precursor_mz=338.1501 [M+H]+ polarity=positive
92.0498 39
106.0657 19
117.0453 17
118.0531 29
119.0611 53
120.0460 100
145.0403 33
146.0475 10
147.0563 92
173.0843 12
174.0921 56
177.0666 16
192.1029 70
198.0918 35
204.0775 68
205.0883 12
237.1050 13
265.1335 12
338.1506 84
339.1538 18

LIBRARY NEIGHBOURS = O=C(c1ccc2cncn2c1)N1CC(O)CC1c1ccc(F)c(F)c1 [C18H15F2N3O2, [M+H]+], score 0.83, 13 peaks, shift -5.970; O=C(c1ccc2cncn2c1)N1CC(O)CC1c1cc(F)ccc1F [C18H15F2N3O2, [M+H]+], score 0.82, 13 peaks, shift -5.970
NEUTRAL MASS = 337.1426
FORMULA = C19H19N3O3
PRECURSOR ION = C19H20N3O3+
FRAGMENTS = 204.0775 C10H10N3O2+, 192.1029 C11H14NO2+, 147.0563 C8H7N2O+
SMILES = c1cc(C(=O)N2CC(O)CC2c2cccc(OC)c2)cn2cncc12
NAME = 1-{imidazo[1,5-a]pyridine-6-carbonyl}-5-(3-methoxyphenyl)pyrrolidin-3-ol
INSTRUMENT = Bruker timsTOF Pro 2
COLLISION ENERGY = 40 eV
CCS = 179.3
